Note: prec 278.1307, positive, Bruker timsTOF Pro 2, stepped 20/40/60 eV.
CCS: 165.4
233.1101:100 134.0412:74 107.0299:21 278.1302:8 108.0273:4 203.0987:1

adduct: [M+H]+
candidate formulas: C15H20NO2P (+0.9 ppm), C6H18ClF2N7O (+1.7 ppm), C14H16FN3O2 (+2.8 ppm), C12H21FNO3P (-3.2 ppm), C13H21ClFNO2 (-3.8 ppm); 18 CHNOPSFCl formulas within 10 ppm
formula: C14H16FN3O2
fragments: 233.1101 C13H14FN2O+, 134.0412 C8H5FN+, 107.0299 C7H4F+
smiles: CC1OCCN(Cc2ccc(C#N)c(F)c2)C1C(N)=O
